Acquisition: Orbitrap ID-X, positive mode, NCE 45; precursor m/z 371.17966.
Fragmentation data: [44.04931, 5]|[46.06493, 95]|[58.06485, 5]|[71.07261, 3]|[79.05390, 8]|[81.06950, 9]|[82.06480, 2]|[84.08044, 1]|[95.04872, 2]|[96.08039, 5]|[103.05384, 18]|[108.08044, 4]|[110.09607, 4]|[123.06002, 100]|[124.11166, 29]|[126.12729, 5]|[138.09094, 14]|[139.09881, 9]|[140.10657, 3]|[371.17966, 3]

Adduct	[M+H]+
Fragments	139.09881 C8H13NO+, 138.09094 C8H12NO+, 124.11166 C8H14N+, 123.06002 C8H8F+, 103.05384 C8H7+, 81.06950 C6H9+, 79.05390 C6H7+, 46.06493 C2H8N+
Formula	C18H27FN2O3S
Rdbe	6
Smiles	CN(C)C1CCC2C(C1)OCCN2S(=O)(=O)CCc1ccc(F)cc1
